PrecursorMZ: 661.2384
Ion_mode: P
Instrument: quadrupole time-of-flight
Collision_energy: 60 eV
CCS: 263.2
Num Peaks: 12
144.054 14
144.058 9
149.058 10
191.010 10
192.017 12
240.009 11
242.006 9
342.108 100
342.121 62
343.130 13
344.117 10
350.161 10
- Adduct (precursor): [2M+Na]+
- Formula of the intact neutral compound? C17H21NO3S
- Which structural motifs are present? alcohol; sulfonamide; benzene ring
- Suggested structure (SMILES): C1C(O)CCCC1CNS(=O)(=O)c1ccc2ccccc2c1
